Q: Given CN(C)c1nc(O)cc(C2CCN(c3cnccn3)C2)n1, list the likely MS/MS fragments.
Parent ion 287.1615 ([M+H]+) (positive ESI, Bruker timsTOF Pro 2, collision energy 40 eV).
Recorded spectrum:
180.1135 100
122.0603 50
108.0561 39
110.0607 34
200.0821 33
172.0873 27
192.1132 25
71.0608 22
113.0714 13
166.0973 12
114.0667 10
140.0820 10
94.0652 9
135.0556 9
198.0671 8
174.1031 7
82.0653 6
178.0986 6
79.0297 6
190.0980 5
